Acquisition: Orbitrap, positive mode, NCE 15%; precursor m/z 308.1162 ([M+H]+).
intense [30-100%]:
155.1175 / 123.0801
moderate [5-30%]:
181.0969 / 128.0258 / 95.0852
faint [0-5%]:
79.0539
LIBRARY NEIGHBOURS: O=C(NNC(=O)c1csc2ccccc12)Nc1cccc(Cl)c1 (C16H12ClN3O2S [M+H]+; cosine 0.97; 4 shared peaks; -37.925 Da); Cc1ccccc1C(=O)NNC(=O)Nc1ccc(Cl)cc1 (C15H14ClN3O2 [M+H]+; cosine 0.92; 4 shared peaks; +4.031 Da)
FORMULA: C15H18ClN3O2
FRAGMENTS: 181.0969 C9H13N2O2+; 155.1175 C8H15N2O+; 128.0258 C6H7ClN+; 123.0801 C8H11O+; 95.0852 C7H11+; 79.0539 C6H7+
RDBE: 8
CLASS: Benzenoids > Benzene and substituted derivatives > N-phenylureas
SMILES: O=C(NNC(=O)C1C2CCCCC21)Nc1ccc(Cl)cc1
